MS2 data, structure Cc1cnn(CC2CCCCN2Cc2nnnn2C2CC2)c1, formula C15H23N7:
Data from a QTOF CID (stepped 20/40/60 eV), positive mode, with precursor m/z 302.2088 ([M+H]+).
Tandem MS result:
strong (>30%): 82.065 110.097 192.150
medium (5-30%): 302.209
Collision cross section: 171.6
